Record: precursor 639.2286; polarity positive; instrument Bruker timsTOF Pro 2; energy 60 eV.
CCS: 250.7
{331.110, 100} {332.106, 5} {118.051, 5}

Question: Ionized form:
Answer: [2M+Na]+
Question: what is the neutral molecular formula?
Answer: C15H20N2O3S
Question: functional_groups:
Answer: benzene ring; pyrazole
Question: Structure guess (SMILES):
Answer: CCOc1cc(S(=O)(=O)n2nc(C)cc2C)c(C)cc1C
Question: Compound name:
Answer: 1-(5-ethoxy-2,4-dimethylbenzenesulfonyl)-3,5-dimethyl-1H-pyrazole
